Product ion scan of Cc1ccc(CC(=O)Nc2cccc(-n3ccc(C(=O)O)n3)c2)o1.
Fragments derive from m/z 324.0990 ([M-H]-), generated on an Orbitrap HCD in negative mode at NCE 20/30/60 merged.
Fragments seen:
mass=280.108, height=100.0 = C16H14N3O2-
mass=184.051, height=68.0 = C10H6N3O-
mass=158.072, height=38.2 = C9H8N3-
mass=133.040, height=16.9
mass=324.098, height=9.0 = C17H14N3O4-
mass=50.003, height=7.8 = C3N-
mass=67.030, height=6.6 = C3H3N2-
mass=121.029, height=5.8 = C7H5O2-
mass=93.034, height=4.1 = C6H5O-
mass=107.061, height=3.7
mass=157.040, height=3.5 = C9H5N2O-
mass=156.056, height=3.4 = C9H6N3-
